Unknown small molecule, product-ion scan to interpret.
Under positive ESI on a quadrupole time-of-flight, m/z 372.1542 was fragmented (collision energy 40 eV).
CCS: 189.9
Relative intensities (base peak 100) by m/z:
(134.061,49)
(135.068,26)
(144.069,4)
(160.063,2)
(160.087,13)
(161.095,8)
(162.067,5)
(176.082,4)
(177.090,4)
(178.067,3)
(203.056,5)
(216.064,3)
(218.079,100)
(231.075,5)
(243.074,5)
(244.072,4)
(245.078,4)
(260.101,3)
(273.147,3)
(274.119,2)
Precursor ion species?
[M+H]+
What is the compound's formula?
C17H20F3N3O3
Structure, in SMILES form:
Cc1ccc(NCc2noc(C3CCOCC3)n2)c(OCC(F)(F)F)c1
